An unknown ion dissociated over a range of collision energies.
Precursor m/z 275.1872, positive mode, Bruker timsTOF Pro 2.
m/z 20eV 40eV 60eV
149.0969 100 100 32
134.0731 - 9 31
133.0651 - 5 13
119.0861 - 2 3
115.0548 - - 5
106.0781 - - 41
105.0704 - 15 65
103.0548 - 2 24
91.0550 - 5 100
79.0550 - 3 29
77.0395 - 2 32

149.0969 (C10H13O+) rules the low-energy spectrum, and 91.0550 (C7H7+) rules the high-energy one.
Adduct: [M+H]+
Fragments: 149.0969 C10H13O+, 133.0651 C9H9O+, 106.0781 C8H10+, 105.0704 C8H9+, 103.0548 C8H7+, 91.0550 C7H7+, 77.0395 C6H5+
Formula: C15H22N4O
Smiles: COc1c(C)cc(CN(C)Cc2cn(C)nn2)cc1C
